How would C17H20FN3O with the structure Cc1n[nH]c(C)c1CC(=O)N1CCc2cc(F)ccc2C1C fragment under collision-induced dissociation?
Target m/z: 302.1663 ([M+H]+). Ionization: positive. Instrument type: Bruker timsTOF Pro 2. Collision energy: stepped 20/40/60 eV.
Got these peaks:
68.050 [50] 109.045 [121] 109.076 [784] 134.053 [28] 137.072 [70]
149.076 [100] 166.103 [101] 302.167 [1000]
